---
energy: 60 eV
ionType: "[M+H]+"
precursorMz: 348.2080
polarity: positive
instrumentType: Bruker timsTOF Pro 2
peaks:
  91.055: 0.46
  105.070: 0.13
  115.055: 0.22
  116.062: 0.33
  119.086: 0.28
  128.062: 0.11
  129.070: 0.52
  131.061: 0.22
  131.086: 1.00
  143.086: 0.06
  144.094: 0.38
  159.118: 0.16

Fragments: 144.094 C11H12+; 131.086 C10H11+; 129.070 C10H9+; 116.062 C9H8+; 91.055 C7H7+
Formula: C22H25N3O
Rdbe: 12
Smiles: Cc1cc(C)cc(C2(C(=O)N(C)Cc3nc4ccccc4[nH]3)CCC2)c1
